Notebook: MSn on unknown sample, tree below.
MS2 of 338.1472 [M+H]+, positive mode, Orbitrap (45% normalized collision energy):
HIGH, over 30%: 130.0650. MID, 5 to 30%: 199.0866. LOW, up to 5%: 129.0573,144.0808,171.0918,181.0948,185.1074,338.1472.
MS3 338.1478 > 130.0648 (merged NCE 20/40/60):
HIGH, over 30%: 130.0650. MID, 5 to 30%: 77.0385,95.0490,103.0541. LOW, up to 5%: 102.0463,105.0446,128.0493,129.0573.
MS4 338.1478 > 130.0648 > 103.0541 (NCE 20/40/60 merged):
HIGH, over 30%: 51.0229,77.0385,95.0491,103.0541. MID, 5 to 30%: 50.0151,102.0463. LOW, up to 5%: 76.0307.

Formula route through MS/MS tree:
C17H19F3N3O+ -(C8H11F3N2O)-> C9H8N+ -(CHN)-> C8H7+
- What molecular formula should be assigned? C17H18F3N3O
- Can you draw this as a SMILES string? CC1CN(C(=O)c2ccnc3ccccc23)CCN1CC(F)(F)F
